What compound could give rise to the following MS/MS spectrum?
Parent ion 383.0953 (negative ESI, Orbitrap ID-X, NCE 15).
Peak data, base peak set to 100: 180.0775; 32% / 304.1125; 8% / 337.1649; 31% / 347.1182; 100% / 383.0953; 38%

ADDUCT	[M+Cl]-
FORMULA	C16H20N4O3S
SMILES	CC(Cc1ccsc1)NC(=O)NCc1cn(C2CC2)c(=O)[nH]c1=O
